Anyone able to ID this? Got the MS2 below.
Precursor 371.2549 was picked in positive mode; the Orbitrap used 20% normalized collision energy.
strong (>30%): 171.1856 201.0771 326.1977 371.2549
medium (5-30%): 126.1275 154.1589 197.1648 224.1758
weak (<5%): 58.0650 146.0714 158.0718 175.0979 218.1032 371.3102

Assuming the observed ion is [M+H]+, M is 371.2549 - 1.0073 = 370.2476 Da.
13 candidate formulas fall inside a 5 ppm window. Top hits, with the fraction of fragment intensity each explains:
C20H38N2S2 0.0 ppm, 89%
C16H35FN2O6 -0.8 ppm, 76%
C20H30N6O -1.3 ppm, 100%
C12H32ClFN10 -2.1 ppm, 89%
C17H31FN6O2 -4.4 ppm, 76%
m/z 197.1648 cannot arise from C20H38N2S2, but from C20H30N6O it is readily C11H21N2O+.
Highest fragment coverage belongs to C20H30N6O, which deviates by -1.3 ppm and has RDBE 9.
My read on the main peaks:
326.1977 C18H24N5O+, loss of dimethylamine or ethylamine (C2H7N)
201.0771 C10H9N4O+, loss of C10H22N2
197.1648 C11H21N2O+, loss of C9H10N4
171.1856 C10H23N2+, loss of C10H8N4O
154.1589 C10H20N+, loss of C10H11N5O
Interpreted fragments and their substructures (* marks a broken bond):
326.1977 *C(CNC(=O)NCc1ccc(-n2ccnc2)nc1)C1CCCCC1
201.0771 *C(=O)NCc1ccc(-n2ccnc2)nc1
197.1648 *C(=O)NCC(C1CCCCC1)N(C)C
171.1856 *NCC(C1CCCCC1)N(C)C
Correct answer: CN(C)C(CNC(=O)NCc1ccc(-n2ccnc2)nc1)C1CCCCC1 with formula C20H30N6O
